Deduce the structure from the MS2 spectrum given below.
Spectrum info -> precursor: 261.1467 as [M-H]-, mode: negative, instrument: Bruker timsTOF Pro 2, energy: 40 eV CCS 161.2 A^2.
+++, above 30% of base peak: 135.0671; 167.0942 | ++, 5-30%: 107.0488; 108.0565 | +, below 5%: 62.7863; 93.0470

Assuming [M-H]-, what neutral mass results? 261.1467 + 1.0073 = 262.1540 Da.
Formula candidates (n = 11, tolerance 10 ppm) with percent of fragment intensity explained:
C12H18N6O -0.9 ppm, 99%
C7H18F4N6 +4.1 ppm, 67%
C11H22N2O5 +4.2 ppm, 92%
C9H19FN6O2 -5.2 ppm, 79%
C10H23N4O2P -7.2 ppm, 79%
The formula C12H18N6O best accounts for the observed fragments, at -0.9 ppm and RDBE 7.
With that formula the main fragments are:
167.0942 C7H11N4O-, loss of C5H6N2
135.0671 C6H7N4-, loss of C6H10N2O
108.0565 C5H6N3-, loss of C7H11N3O
The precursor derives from 4-[(3S,4S)-4-methoxy-1-[(4-methyl-1H-pyrazol-3-yl)methyl]pyrrolidin-3-yl]-1H-1,2,3-triazole (C12H18N6O), SMILES COC1CN(Cc2n[nH]cc2C)CC1c1c[nH]nn1.
